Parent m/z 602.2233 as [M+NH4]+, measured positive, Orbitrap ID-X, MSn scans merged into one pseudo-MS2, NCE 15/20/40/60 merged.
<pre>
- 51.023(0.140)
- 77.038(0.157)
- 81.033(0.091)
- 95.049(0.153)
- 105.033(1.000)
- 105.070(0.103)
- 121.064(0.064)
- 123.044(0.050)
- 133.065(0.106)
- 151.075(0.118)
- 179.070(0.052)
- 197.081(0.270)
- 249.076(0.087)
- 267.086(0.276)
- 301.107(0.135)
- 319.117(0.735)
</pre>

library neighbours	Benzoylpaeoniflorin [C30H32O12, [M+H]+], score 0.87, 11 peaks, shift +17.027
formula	C30H32O12
fragments	319.117 C17H19O6+; 267.086 C13H15O6+; 105.033 C7H5O+
diagnostic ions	105.033 = benzoyl, 77.038 = phenyl
smiles	CC12CC(O)C3CC1(OC1OC(COC(=O)c4ccccc4)C(O)C(O)C1O)C3(COC(=O)c1ccccc1)C(=O)O2
name	Benzoylalbiflorin
main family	Paeoniaceae
